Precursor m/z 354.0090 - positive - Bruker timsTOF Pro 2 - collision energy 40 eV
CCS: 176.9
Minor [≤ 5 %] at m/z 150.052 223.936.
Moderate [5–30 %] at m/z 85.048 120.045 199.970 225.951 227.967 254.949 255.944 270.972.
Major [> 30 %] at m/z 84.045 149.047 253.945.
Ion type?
[M+H]+
Molecular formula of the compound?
C13H12BrN3O4
Molecular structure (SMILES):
O=C1CC(NC(=O)c2cc3c(cc2Br)NC(=O)CO3)CN1
